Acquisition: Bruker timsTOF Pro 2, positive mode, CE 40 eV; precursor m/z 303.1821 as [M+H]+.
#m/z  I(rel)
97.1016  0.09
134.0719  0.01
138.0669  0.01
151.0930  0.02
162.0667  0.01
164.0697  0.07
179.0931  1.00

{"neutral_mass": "302.1743", "precursor_ion": "C16H23N4O2+", "fragments": "179.0931 C8H11N4O+; 97.1016 C7H13+", "formula": "C16H22N4O2", "rdbe": "8", "groups": "amide, pyridine, pyrazole", "smiles": "Cc1cc2[nH]nc(NC(=O)C(C)C3CCCC3)c2c(=O)n1C", "name": "2-cyclopentyl-N-{5,6-dimethyl-4-oxo-1H,4H,5H-pyrazolo[4,3-c]pyridin-3-yl}propanamide"}
